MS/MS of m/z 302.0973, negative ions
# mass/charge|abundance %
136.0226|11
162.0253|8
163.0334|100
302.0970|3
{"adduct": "[M-H]-", "neutral_mass": "303.1041", "formula": "C15H17N3O2S", "fragments": "163.0334 C8H7N2S-, 162.0253 C8H6N2S-, 136.0226 C7H6NS-", "rdbe": "9", "smiles": "Cc1ccc2nc(NC(=O)C3CCCCC(=O)N3)sc2c1", "instrument": "Bruker timsTOF Pro 2", "collision_energy": "40 eV", "ccs": "175.9"}
